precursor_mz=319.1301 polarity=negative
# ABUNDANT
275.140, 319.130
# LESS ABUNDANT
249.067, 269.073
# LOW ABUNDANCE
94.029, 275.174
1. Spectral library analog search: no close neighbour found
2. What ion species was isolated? [M-H]-
3. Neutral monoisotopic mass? 320.1372
4. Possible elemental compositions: C16H20N2O5 (+0.5 ppm), C19H25ClS (+2.6 ppm), C9H23ClF2N6S (+3.8 ppm), C11H20F4N2O4 (+4.5 ppm); 25 CHNOPSFCl formulas within 5 ppm
5. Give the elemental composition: C16H20N2O5
6. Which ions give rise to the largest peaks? 275.140 C15H19N2O3-, 94.029 C5H4NO-
7. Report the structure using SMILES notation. O=C(O)C1CCCN(C(=O)c2ccnc(OC3CCOC3)c2)C1
8. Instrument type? Orbitrap ID-X
9. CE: 20% (normalized)
